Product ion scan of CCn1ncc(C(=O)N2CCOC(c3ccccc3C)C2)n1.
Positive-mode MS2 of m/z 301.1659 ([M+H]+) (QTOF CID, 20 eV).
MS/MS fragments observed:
"301.1666","100" "168.0774","65" "160.1130","64" "124.0513","48" "167.0939","28"
"214.1347","16" "283.1560","13" "228.1142","12" "143.0864","7" "209.1043","7"
"131.0863","6" "186.1020","4"
